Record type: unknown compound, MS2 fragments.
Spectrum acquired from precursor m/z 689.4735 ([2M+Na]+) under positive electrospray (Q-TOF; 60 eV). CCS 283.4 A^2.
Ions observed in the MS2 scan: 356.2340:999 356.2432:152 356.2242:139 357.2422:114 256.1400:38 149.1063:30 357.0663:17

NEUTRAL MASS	333.2416
PRECURSOR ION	C38H62N6NaO4+
FORMULA	C19H31N3O2
RDBE	6
GROUPS	amide, alcohol, tertiary amine, pyridine, piperazine
SMILES	CC(C)(C)C(O)CN1CCN(C(=O)CCCc2ccccn2)CC1
NAME	1-[4-(2-hydroxy-3,3-dimethylbutyl)piperazin-1-yl]-4-(pyridin-2-yl)butan-1-one
